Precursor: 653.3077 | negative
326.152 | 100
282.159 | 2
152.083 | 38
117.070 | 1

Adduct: [2M-H]-
Formula: C18H21N3O3
Smiles: CCCc1cc(C(=O)N2CC(C(=O)O)C(c3ccccc3)C2)[nH]n1
Name: rac-(3R,4R)-4-phenyl-1-(3-propyl-1H-pyrazole-5-carbonyl)pyrrolidine-3-carboxylic acid
Instrument: Bruker timsTOF Pro 2
Collision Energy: 20/40/60 eV combined
Ccs: 259.4
